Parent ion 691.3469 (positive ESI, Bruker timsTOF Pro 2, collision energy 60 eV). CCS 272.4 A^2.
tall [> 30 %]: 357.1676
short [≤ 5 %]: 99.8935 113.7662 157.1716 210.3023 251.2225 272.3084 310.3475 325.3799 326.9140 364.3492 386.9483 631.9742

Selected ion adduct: [2M+Na]+. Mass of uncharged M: 334.1794. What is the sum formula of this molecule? C20H22N4O. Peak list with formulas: 357.1676 C20H22N4NaO+. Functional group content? amide; benzene ring; pyridine; indole; piperazine. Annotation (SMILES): CCn1cc(C(=O)N2CCN(c3ccccn3)CC2)c2ccccc21. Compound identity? 1-ethyl-3-[4-(pyridin-2-yl)piperazine-1-carbonyl]-1H-indole.
